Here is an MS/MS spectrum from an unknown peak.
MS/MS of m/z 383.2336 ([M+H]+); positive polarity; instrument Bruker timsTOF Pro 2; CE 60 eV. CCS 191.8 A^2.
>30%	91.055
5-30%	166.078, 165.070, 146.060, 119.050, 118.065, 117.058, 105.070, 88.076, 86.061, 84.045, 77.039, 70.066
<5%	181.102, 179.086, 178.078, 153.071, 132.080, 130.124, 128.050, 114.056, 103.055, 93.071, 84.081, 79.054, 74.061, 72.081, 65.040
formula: C23H30N2O3
smiles: CC1CCN(C(=O)NCc2ccccc2COCc2ccccc2)CC(C)O1
